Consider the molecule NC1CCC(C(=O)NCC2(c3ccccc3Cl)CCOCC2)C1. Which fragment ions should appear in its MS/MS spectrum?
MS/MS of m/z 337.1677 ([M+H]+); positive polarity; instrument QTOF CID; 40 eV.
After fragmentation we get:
	67.0544/22 (C5H7+)
	69.0701/21 (C5H9+)
	84.0810/16 (C5H10N+)
	112.0759/95 (C6H10NO+)
	125.0155/100 (C7H6Cl+)
	127.0548/5 (C10H7+)
	128.0619/8 (C10H8+)
	129.0694/5 (C10H9+)
	130.0787/5 (C10H10+)
	139.0316/13 (C8H8Cl+)
	156.0937/11 (C12H12+)
	163.0312/46 (C10H8Cl+)
	165.0466/26 (C10H10Cl+)
	179.0623/7 (C11H12Cl+)
	191.0623/28 (C12H12Cl+)
	209.0729/11 (C12H14ClO+)
	226.0993/10 (C12H17ClNO+)
CCS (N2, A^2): 182.1
